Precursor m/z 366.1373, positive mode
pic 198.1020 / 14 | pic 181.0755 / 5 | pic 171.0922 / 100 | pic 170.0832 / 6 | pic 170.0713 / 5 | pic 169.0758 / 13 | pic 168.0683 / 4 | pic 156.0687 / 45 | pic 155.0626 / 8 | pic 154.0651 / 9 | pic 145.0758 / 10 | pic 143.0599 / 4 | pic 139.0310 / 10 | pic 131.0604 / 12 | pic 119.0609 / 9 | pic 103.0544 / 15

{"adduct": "[M+H]+", "formula": "C21H20ClN3O", "groups": "amide, benzene ring, pyridine, aryl chloride", "smiles": "CC(C(=O)N1CC=C(c2c[nH]c3ncccc23)CC1)c1cccc(Cl)c1", "instrument": "Bruker timsTOF Pro 2", "collision_energy": "60 eV", "ccs": "187.1"}
